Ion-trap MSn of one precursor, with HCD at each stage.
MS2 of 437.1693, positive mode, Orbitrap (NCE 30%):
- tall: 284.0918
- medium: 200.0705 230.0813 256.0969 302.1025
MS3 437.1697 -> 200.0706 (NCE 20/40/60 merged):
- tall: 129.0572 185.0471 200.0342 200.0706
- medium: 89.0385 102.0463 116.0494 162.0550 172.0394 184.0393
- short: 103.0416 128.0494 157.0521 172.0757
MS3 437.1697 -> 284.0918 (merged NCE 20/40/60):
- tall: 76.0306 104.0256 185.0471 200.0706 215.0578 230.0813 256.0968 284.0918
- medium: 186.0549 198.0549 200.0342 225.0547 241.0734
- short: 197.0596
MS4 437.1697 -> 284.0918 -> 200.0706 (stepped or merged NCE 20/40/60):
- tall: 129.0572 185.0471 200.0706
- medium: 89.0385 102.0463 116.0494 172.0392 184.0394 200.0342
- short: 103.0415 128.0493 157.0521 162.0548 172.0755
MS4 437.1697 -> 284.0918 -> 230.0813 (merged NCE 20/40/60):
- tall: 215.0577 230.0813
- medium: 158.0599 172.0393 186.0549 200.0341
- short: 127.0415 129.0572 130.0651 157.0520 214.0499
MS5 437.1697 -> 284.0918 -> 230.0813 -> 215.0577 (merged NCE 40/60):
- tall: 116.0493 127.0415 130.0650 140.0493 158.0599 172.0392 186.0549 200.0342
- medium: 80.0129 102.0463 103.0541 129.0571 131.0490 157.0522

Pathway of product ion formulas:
C24H25N2O6+ -(C8H11NO2)-> C16H14NO4+ -(C3H2O)-> C13H12NO3+ -(CH3)-> C12H9NO3+
Determine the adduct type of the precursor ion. [M+H]+
Elemental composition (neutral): C24H24N2O6
What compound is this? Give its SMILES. COc1ccc(NC(=O)c2cccc(C(=O)Nc3ccc(OC)cc3OC)c2)c(OC)c1
